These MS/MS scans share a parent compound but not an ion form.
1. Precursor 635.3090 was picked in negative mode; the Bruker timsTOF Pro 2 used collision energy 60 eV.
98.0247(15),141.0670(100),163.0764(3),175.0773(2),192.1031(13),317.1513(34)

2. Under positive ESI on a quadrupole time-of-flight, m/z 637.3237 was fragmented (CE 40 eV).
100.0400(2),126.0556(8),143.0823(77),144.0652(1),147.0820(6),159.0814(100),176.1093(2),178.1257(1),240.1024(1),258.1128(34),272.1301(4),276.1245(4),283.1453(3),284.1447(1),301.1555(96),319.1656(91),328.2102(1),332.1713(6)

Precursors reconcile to 318.1581 from 635.3090 as [2M-H]-, 318.1582 from 637.3237 as [2M+H]+.
Formula	C17H22N2O4
Fragments	from the [2M-H]- precursor, 317.1513 C17H21N2O4-; 192.1031 C11H14NO2-; 163.0764 C10H11O2-; 141.0670 C6H9N2O2-; 98.0247 C4H4NO2-
Smiles	Cc1cccc(CC(CNC(=O)C2CC(=O)N(C)C2)C(=O)O)c1
Name	3-[(1-methyl-5-oxopyrrolidin-3-yl)formamido]-2-[(3-methylphenyl)methyl]propanoic acid
